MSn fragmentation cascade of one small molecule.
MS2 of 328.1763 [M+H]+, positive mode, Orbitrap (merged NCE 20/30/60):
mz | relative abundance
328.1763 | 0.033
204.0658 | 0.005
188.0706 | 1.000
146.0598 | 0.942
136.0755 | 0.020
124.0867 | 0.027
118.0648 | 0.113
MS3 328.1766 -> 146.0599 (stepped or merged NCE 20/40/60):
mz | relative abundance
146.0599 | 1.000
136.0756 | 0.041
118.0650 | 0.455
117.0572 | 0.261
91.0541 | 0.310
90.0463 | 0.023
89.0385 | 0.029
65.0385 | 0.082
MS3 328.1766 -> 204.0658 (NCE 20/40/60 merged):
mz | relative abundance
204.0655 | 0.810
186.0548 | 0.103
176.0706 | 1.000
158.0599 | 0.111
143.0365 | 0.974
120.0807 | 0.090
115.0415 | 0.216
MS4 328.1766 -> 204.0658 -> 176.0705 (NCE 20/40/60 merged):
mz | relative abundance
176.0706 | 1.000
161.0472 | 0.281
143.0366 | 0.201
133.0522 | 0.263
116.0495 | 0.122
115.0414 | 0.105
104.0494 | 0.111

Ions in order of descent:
C17H22N5O2+ -(C8H14N4O)-> C9H8NO+
FORMULA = C17H21N5O2
SMILES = CCc1nc(C(C)NC(=O)c2ccc3c(c2)CCN3C(C)=O)n[nH]1
NAME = 1-acetyl-N-[1-(5-ethyl-1H-1,2,4-triazol-3-yl)ethyl]-2,3-dihydro-1H-indole-5-carboxamide
